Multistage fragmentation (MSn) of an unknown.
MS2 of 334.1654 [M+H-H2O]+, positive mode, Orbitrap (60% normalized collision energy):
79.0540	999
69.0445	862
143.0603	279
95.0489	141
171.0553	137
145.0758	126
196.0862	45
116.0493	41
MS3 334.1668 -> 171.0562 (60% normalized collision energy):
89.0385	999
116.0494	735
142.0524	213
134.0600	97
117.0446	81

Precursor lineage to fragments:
C19H20N5O+ -(C9H13N3)-> C10H7N2O+
Q: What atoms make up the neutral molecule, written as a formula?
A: C19H21N5O2
Q: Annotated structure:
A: O=C(NC1CC(Cn2cccn2)CC1O)c1cccc(-c2ccn[nH]2)c1
